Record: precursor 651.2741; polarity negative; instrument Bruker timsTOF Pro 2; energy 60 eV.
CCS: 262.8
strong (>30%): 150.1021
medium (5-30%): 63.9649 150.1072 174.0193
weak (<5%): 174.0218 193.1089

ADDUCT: [2M-H]-
NEUTRAL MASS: 326.1413
FORMULA: C14H22N4O3S
FRAGMENTS: 150.1021 C8H12N3-
GROUPS: sulfone; urea
SMILES: CC1(NC(=O)Nc2ccc(C(C)(C)C)nn2)CCS(=O)(=O)C1
